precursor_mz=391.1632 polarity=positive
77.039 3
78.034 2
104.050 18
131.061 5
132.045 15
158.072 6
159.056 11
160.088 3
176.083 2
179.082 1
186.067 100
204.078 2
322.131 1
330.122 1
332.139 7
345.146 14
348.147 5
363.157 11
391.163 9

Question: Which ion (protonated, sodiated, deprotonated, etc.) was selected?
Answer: [M+H]+
Question: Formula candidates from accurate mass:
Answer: C19H18N8O2 (+1.7 ppm), C15H23FN4O7 (+2.2 ppm), C13H26ClF3N6S (-5.4 ppm), C20H27N2O2PS (+7.3 ppm), C11H26N4O11 (-10.0 ppm); 120 CHNOPSFCl formulas within 10 ppm
Question: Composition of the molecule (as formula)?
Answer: C19H18N8O2
Question: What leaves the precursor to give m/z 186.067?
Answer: C9H11N5O
Question: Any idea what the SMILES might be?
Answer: COc1ccc(NC(=O)c2ccc(-n3cncn3)cc2C)cc1-n1nnnc1C
Question: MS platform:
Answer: Bruker timsTOF Pro 2
Question: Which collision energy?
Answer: 20/40/60 eV combined
Question: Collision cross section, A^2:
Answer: 191.1
